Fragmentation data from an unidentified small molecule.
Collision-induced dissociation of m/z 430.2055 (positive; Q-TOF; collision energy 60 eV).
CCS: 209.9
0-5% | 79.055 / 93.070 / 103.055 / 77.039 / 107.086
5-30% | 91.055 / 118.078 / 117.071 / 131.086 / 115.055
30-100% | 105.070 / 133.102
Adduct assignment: [M+H]+
Proposed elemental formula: C24H31NO4S
Can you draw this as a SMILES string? C1CS(=O)(=O)CC1N(Cc1ccc(C(C)C)cc1)C(=O)COc1c(C)cccc1C
Which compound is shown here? 2-(2,6-dimethylphenoxy)-N-(1,1-dioxo-1lambda6-thiolan-3-yl)-N-{[4-(propan-2-yl)phenyl]methyl}acetamide
